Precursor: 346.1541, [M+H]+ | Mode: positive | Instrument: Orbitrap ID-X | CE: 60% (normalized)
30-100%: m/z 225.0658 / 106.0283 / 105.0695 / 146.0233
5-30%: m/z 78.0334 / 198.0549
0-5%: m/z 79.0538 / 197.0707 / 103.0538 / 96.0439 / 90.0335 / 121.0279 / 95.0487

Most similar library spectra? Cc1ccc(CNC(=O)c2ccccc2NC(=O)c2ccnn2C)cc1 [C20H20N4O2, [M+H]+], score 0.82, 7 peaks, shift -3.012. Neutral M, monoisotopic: 345.1477. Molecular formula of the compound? C21H19N3O2. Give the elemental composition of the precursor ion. C21H20N3O2+. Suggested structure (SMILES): CC(NC(=O)c1ccccc1NC(=O)c1cccnc1)c1ccccc1. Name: N-(2-{[(1-phenylethyl)amino]carbonyl}phenyl)nicotinamide.
